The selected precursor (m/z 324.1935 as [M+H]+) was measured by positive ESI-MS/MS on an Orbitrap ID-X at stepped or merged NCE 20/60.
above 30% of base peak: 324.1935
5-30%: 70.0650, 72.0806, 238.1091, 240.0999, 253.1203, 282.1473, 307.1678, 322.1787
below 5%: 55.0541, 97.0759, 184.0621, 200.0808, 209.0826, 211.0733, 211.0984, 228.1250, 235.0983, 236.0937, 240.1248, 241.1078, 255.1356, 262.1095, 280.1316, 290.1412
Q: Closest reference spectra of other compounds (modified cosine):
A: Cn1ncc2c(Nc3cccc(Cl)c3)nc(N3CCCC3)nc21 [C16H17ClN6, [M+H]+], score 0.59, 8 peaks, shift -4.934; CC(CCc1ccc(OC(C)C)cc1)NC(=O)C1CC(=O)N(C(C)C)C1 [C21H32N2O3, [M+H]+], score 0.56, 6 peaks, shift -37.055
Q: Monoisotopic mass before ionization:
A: 323.1858
Q: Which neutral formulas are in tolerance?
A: C14H30NO5P (+0.2 ppm), C19H24F3N (+0.4 ppm), C14H30FN3S2 (-0.9 ppm), C17H21N7 (+1.2 ppm), C9H25N9O2S (+3.2 ppm); 12 CHNOPSFCl formulas within 5 ppm
Q: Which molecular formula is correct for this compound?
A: C17H21N7
Q: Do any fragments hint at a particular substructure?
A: 70.0650 = pyrrolinium (proline/pyrrolidine immonium)
Q: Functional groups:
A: nitrile, pyridine, pyrrolidine
Q: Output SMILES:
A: N#Cc1c(N2CCCC2)nc(N)c2c(N)nc(N3CCCC3)cc12
